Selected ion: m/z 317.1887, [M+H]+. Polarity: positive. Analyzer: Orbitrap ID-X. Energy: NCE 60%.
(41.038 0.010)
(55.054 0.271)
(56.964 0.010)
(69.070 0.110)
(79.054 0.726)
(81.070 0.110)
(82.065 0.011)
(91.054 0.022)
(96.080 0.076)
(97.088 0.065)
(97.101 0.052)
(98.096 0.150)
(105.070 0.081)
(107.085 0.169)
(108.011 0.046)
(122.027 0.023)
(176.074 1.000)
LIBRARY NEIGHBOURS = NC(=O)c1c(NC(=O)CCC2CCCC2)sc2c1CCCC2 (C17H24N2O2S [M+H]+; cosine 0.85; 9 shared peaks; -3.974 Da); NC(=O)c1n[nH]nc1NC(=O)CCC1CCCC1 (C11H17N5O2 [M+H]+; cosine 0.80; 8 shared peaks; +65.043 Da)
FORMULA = C15H28N2O3S
FRAGMENTS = 176.074 C7H14NO2S+; 79.054 C6H7+; 55.054 C4H7+
SMILES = CS(=O)(=O)N1CCC(CNC(=O)CCC2CCCC2)CC1
